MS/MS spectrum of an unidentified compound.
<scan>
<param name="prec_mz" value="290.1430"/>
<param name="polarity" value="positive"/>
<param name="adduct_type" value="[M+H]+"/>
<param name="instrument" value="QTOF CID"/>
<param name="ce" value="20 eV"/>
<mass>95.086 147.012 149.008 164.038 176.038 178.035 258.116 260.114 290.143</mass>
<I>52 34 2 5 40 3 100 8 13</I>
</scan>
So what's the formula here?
C13H23NO4S
What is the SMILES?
CC1(C)CN(C(=O)C2(S(C)(=O)=O)CC2)CCC1OC
Title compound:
1-(1-methanesulfonylcyclopropanecarbonyl)-4-methoxy-3,3-dimethylpiperidine
